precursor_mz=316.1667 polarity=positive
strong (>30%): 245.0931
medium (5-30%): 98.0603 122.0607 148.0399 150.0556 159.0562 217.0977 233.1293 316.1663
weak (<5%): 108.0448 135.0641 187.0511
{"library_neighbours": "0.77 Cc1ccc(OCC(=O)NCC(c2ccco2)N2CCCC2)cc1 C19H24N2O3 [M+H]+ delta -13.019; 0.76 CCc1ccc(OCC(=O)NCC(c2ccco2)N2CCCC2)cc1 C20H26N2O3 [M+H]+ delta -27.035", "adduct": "[M+H]+", "formula": "C17H21N3O3", "smiles": "COc1ccc(C(=O)N2CCCC2)cc1NCc1cc(C)on1", "instrument": "Bruker timsTOF Pro 2", "collision_energy": "stepped 20/40/60 eV", "ccs": "172.4"}
